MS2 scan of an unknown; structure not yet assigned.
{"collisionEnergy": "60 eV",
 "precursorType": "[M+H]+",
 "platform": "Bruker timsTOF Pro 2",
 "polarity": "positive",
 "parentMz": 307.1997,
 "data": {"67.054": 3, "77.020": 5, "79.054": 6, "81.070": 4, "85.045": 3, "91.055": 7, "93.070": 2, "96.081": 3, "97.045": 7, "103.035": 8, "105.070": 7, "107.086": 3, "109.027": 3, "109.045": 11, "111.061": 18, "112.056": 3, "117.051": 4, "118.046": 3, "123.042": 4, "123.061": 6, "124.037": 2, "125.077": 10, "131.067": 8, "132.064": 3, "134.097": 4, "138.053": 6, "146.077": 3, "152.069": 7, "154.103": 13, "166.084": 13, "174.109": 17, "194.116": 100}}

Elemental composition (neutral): C15H25F3N2O. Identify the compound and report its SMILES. CC1(C)CN(CC(=O)NC2CCCC2)CCC1C(F)(F)F. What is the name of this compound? N-cyclopentyl-2-[3,3-dimethyl-4-(trifluoromethyl)piperidin-1-yl]acetamide.
